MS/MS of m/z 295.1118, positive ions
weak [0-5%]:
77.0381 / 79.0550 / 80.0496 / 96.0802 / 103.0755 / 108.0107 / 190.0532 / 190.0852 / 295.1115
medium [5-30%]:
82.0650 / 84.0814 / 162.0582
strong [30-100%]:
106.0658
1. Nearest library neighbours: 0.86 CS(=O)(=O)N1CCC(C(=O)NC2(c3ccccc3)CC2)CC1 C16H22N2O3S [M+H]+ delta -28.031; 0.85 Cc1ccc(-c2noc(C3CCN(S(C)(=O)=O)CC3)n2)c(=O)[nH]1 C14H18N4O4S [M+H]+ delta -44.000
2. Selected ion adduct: [M+H-CH3OH]+
3. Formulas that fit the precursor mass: C16H18N6S (-1.9 ppm), C10H17F3N6O3 (-2.1 ppm), C15H22N2O4S (+2.2 ppm), C17H24Cl2N2 (-2.8 ppm), C15H25ClF2OS (+7.6 ppm); 53 CHNOPSFCl formulas within 10 ppm
4. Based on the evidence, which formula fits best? C15H22N2O4S
5. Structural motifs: amide, methoxy, sulfonamide, benzene ring, piperidine
6. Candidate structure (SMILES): COCc1ccc(NC(=O)C2CCN(S(C)(=O)=O)CC2)cc1
7. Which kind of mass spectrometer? Bruker timsTOF Pro 2
8. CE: stepped 20/40/60 eV
9. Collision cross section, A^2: 161.6
